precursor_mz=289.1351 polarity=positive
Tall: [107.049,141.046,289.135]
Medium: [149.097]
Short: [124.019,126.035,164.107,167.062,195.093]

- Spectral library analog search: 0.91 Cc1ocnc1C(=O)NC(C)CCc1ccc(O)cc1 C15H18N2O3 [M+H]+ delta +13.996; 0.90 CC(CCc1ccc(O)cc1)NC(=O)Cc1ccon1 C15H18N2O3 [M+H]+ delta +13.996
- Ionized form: [M+H]+
- Neutral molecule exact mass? 288.1274
- Which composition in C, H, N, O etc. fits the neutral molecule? C16H17FN2O2
- Major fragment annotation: 141.046 C6H6FN2O+; 124.019 C6H3FNO+; 107.049 C7H7O+
- Connectivity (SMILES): Oc1ccc(CCC(C)NC(=O)c2cncc(F)c2)cc1
- Which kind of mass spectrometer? Bruker timsTOF Pro 2
- Collision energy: 20 eV
- CCS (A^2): 163.4
